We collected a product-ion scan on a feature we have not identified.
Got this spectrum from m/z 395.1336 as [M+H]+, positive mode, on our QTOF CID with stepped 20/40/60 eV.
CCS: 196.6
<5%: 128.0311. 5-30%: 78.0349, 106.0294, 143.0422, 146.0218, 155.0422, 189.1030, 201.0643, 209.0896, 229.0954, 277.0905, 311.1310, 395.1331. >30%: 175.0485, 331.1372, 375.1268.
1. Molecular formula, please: C18H17F3N4O3
2. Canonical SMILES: O=C(NC1CCN(c2ccc(C(F)(F)F)cn2)CC1)c1ccc(C(=O)O)nc1
3. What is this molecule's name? 5-({1-[5-(trifluoromethyl)pyridin-2-yl]piperidin-4-yl}carbamoyl)pyridine-2-carboxylic acid
